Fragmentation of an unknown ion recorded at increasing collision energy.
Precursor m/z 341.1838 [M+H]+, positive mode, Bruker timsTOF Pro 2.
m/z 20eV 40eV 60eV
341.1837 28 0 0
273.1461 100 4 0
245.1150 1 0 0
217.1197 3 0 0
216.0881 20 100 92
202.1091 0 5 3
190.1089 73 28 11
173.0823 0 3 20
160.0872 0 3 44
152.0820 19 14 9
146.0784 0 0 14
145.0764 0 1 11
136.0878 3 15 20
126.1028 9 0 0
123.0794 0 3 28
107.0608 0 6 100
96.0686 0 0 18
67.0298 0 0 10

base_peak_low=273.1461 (C13H17N6O+); base_peak_high=107.0608 (C6H7N2+)
Which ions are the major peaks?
273.1461 C13H17N6O+; 216.0881 C10H10N5O+; 190.1089 C9H12N5+; 173.0823 C9H9N4+; 152.0820 C7H10N3O+; 136.0878 C7H10N3+; 107.0608 C6H7N2+; 96.0686 C5H8N2+
Empirical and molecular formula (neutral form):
C16H20N8O
Any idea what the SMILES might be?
c1(C)cc(C)nc(-n2nccc2NC(=O)NCCCn2ccnc2)n1
